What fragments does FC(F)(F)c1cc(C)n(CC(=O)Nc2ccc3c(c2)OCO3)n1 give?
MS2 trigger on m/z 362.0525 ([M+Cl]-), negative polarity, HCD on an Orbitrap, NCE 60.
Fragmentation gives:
(123.0359 | 138) [C6H4FN2-]; (134.0247 | 150) [C7H4NO2-]; (143.0418 | 999) [C6H5F2N2-]; (149.0324 | 428) [C5H4F3N2-]
